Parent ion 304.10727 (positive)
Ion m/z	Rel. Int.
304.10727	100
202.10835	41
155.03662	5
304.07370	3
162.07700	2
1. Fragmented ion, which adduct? [M+H]+
2. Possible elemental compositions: C13H14ClN7 (+0.2 ppm), C9H19ClFN3O5 (+0.9 ppm), C10H14F5N3O2 (-2.1 ppm), C9H15FN7O2P (-2.9 ppm), C12H24Cl2FNS (+3.1 ppm); 23 CHNOPSFCl formulas within 5 ppm
3. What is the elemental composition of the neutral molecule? C13H14ClN7
4. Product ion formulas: 202.10835 C10H12N5+, 155.03662 C7H8ClN2+
5. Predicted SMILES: n1cc(Cl)cn1CC1CN(c2nccn3c(C)nnc23)C1
6. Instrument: Orbitrap ID-X
7. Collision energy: NCE 20
